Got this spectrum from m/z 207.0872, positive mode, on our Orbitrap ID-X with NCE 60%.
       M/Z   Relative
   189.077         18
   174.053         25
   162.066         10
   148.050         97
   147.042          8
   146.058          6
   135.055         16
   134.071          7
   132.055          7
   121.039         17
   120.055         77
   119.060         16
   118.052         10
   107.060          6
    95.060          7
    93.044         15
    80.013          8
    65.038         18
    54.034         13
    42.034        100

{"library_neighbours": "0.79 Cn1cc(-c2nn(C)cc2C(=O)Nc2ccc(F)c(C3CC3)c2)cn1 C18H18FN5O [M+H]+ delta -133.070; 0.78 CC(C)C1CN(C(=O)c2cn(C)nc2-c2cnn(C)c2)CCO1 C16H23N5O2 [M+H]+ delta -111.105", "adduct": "[M+H]+", "formula": "C9H10N4O2", "fragments": "189.077 C9H9N4O+, 174.053 C8H6N4O+, 93.044 C5H5N2+", "smiles": "Cn1cc(-c2nn(C)cc2C(=O)O)cn1"}
